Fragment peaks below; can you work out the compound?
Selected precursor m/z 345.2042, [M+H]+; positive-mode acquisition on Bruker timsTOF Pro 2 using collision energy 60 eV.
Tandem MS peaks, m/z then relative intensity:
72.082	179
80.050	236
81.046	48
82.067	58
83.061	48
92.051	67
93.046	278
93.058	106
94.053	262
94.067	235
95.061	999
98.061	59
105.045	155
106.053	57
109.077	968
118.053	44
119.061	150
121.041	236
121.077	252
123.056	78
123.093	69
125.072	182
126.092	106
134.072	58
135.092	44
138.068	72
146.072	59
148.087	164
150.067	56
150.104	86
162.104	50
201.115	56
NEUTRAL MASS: 344.1961
PRECURSOR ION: C17H25N6O2+
FRAGMENTS: 121.077 C7H9N2+; 109.077 C6H9N2+; 95.061 C5H7N2+; 94.053 C5H6N2+; 93.046 C5H5N2+
FORMULA: C17H24N6O2
RDBE: 9
GROUPS: amide; tertiary amine; morpholine; pyrazole
NAME: N-{[(2S,3S)-4-ethyl-3-(1-methyl-1H-pyrazol-4-yl)morpholin-2-yl]methyl}-3-methylpyridazine-4-carboxamide
SMILES: CCN1CCOC(CNC(=O)c2ccnnc2C)C1c1cnn(C)c1
